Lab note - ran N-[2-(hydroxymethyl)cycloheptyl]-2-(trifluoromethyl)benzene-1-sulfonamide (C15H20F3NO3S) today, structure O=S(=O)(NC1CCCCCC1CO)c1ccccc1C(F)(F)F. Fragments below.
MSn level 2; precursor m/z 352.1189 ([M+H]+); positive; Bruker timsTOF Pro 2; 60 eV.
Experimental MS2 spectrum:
m/z 145.026 <1000> = C7H4F3+ / 102.034 <421> / 109.101 <143> = C8H13+ / 130.040 <113> / 81.070 <85> = C6H9+ / 95.029 <63> / 75.023 <53> = C6H3+ / 125.021 <40> / 120.045 <31> / 94.079 <24> = C7H10+ / 79.054 <22> = C6H7+ / 91.055 <21> = C7H7+ / 77.039 <20>.
CCS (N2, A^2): 191.8
